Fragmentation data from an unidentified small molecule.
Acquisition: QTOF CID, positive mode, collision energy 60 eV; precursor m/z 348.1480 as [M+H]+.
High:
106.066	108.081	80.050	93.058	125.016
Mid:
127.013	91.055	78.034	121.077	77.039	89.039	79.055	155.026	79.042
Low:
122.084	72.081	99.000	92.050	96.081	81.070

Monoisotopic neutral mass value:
347.1401
Ion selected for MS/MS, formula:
C18H23ClN3O2+
List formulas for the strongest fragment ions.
125.016 C7H6Cl+, 108.081 C7H10N+, 106.066 C7H8N+, 93.058 C6H7N+, 80.050 C5H6N+
Note: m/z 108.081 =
C7H10N+
Fragment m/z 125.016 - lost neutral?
C11H17N3O2
Peaks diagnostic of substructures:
125.016 = chlorobenzyl; 91.055 = benzyl/tropylium; 77.039 = phenyl
What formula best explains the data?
C18H22ClN3O2
Determine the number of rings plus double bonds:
9
Which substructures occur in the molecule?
methoxy, urea, benzene ring, pyridine, aryl chloride
Structure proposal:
CCN(C(=O)NCc1ccc(Cl)cc1OC)C(C)c1cccnc1
Annotated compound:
1-[(4-chloro-2-methoxyphenyl)methyl]-3-ethyl-3-[1-(pyridin-3-yl)ethyl]urea
